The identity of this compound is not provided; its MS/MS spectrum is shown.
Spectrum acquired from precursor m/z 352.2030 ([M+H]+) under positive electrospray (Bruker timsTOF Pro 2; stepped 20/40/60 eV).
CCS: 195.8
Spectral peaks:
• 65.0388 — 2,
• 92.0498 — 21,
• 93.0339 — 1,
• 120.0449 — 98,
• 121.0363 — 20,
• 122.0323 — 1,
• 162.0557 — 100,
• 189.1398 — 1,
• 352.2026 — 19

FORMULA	C21H25N3O2
SMILES	CC(=O)Nc1ccc(C(=O)N2CCN(c3cccc(C)c3C)CC2)cc1
